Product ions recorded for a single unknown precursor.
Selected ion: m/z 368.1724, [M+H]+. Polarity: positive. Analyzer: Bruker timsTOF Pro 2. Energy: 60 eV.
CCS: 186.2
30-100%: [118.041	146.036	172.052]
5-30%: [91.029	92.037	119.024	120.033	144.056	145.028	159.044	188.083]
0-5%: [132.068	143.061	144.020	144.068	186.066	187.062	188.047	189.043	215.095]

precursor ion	C19H22N5O3+
fragments	215.095 C11H11N4O+, 159.044 C10H7O2+, 146.036 C7H4N3O+, 144.020 C7H2N3O+, 118.041 C6H4N3+
formula	C19H21N5O3
groups	amide; benzene ring; pyrazole; pyrimidine
smiles	CCC(CNC(=O)c1ccnc2c(C(N)=O)cnn12)Oc1cccc(C)c1
